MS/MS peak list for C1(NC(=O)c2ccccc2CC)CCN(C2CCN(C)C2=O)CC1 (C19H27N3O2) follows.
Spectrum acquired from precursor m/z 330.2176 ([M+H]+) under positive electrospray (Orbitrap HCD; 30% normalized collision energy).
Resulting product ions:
330.218	237
259.180	106
181.133	338
133.064	999
127.086	241
110.097	63
